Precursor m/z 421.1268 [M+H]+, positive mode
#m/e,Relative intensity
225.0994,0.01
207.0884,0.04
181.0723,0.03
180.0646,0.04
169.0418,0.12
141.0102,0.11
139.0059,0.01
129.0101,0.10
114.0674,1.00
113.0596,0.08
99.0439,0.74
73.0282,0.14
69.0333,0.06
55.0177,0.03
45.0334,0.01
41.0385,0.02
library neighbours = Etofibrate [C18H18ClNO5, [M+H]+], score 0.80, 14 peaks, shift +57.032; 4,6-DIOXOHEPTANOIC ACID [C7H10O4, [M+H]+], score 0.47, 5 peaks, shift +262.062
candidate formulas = C16H23F2N4O3PS (-0.3 ppm), C11H22ClF5N4O5 (-0.9 ppm), C17H29Cl2F2O3P (-1.0 ppm), C19H21ClN4O5 (-1.2 ppm), C14H21ClF4N4O4 (+1.9 ppm); 109 CHNOPSFCl formulas within 5 ppm
formula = C19H21ClN4O5
precursor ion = C19H22ClN4O5+
name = Etofylline clofibrate
smiles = c1(=O)c2c(ncn2CCOC(=O)C(C)(C)Oc2ccc(Cl)cc2)n(C)c(=O)n1C
instrument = Orbitrap ID-X
collision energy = NCE 60%
